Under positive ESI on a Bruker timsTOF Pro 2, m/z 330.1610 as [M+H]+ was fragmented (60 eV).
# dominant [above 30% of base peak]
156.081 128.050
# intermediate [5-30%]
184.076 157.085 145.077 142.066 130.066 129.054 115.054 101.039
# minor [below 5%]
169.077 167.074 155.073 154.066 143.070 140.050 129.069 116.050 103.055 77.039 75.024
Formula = C21H19N3O
Smiles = Cc1[nH]c2ccccc2c1NC(=O)CCc1ccc2ccccc2n1
